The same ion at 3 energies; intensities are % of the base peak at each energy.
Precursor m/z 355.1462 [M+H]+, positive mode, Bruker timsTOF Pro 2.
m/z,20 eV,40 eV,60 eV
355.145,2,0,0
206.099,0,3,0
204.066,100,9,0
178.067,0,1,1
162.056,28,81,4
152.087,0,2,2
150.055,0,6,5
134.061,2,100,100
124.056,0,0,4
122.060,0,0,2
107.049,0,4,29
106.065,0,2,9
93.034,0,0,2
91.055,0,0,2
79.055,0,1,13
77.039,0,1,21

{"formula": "C20H19FN2O3", "smiles": "O=C(CCN1C(=O)COc2ccccc21)N1CCCc2ccc(F)cc21", "name": "4-[3-(7-fluoro-1,2,3,4-tetrahydroquinolin-1-yl)-3-oxopropyl]-3,4-dihydro-2H-1,4-benzoxazin-3-one"}
